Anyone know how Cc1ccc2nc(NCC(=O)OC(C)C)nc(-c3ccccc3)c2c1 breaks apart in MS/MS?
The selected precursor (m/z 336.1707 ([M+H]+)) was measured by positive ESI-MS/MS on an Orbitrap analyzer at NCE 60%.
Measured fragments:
219.092   12
221.107   2
237.102   8
248.118   100
